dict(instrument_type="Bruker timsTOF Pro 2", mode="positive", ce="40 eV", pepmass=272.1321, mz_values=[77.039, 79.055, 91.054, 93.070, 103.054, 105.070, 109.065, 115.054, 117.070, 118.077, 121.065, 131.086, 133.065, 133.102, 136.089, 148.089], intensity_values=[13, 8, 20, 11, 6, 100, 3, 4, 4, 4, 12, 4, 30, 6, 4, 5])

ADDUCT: [M+H]+
FORMULA: C13H21NO3S
SMILES: O(C)c1cc(C)c(C(C)C)cc1S(=O)(=O)N(C)C
NAME: 2-methoxy-N,N,4-trimethyl-5-(propan-2-yl)benzene-1-sulfonamide
